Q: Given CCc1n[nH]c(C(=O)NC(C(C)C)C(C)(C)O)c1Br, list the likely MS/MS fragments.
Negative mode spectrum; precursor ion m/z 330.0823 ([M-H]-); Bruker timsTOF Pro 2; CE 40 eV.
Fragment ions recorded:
- mz:78.920 ab:58 (Br-)
- mz:117.930 ab:18
- mz:172.972 ab:100 (C5H6BrN2-)
Collision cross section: 173.2
